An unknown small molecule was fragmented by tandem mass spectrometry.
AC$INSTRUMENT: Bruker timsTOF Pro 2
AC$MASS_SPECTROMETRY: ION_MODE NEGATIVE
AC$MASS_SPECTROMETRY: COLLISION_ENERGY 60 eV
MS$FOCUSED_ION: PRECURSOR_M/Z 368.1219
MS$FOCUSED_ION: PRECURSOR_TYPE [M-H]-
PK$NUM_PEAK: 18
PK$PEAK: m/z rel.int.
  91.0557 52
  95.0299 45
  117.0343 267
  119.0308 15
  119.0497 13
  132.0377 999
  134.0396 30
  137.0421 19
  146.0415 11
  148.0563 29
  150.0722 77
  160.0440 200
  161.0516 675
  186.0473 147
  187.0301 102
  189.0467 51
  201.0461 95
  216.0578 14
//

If [M-H]- is correct, the neutral compound is 368.1219 + 1.0073 = 369.1292 Da.
For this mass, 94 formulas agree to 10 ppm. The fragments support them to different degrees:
C21H21FNO2P -0.6 ppm, 100%
C20H17F2N3O2 +0.8 ppm, 100%
C23H16FN3O +3.9 ppm, 100%
C20H17F2N3O2 and C23H16FN3O explain the fragments about equally well. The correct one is C20H17F2N3O2 (+0.8 ppm, RDBE 13).
Interpretation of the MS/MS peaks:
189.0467 C10H6FN2O-, loss of C10H10FNO
186.0473 C10H5FN3-, loss of C10H11FO2
161.0516 C9H6FN2-, loss of C11H10FNO2
160.0440 C9H5FN2-, loss of C11H11FNO2
150.0722 C9H9FN-, loss of C11H7FN2O2
134.0396 C8H5FN-, loss of C12H11FN2O2
117.0343 C8H5O-, loss of C12H11F2N3O
95.0299 C6H4F-, loss of C14H12FN3O2
91.0557 C7H7-, loss of C13H9F2N3O2
Structure: O=C(c1c[nH]nc1-c1ccc(F)cc1)N1CCOC(c2ccc(F)cc2)C1 (C20H17F2N3O2).
